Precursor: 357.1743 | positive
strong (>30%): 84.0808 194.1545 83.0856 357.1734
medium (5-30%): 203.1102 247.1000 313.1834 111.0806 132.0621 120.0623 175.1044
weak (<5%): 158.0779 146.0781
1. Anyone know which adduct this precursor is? [M+H]+
2. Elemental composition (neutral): C16H22F2N4O3
3. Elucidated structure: CC1(C)CC(C(=O)N2CCC(n3nnc(C(=O)O)c3C(F)F)CC2)C1
4. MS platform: Bruker timsTOF Pro 2
5. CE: 20/40/60 eV combined
6. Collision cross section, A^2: 184.3
